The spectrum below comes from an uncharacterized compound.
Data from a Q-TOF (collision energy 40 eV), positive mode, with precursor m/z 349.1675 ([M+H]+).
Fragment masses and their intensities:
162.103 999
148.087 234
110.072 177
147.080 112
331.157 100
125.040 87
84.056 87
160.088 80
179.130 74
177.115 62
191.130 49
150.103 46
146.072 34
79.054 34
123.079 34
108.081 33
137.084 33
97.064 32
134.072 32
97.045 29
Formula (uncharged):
C17H21FN4O3
Candidate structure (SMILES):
Cn1cnnc1C1CC(O)C(CNC(=O)COc2ccc(F)cc2)C1
